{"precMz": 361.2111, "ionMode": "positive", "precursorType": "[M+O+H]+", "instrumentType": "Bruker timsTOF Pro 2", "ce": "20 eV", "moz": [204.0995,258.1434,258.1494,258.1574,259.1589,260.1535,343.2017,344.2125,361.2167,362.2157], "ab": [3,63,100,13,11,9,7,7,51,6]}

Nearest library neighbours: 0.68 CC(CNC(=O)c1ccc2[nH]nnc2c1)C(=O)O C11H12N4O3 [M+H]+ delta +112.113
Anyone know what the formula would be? C20H28N2O3
functional_groups: amide; alcohol; tertiary amine; benzene ring; pyrrolidine
What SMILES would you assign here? C(=O)(NC1CCCC1N1CCC(O)C1)c1ccc(OC2CCC2)cc1
Compound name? 4-cyclobutoxy-N-[(1R,2S)-2-(3-hydroxypyrrolidin-1-yl)cyclopentyl]benzamide
